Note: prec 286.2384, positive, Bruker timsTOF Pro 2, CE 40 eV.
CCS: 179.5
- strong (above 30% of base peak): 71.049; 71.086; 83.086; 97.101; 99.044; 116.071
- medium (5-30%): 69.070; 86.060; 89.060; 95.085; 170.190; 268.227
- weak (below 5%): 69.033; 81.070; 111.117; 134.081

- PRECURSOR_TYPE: [M+H]+
- Deduce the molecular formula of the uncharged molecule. C16H31NO3
- Enter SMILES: CCC(C)(C)C1CCC(NC(=O)C(C)(CO)CO)CC1
- Identify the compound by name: 3-hydroxy-2-(hydroxymethyl)-2-methyl-N-[4-(2-methylbutan-2-yl)cyclohexyl]propanamide
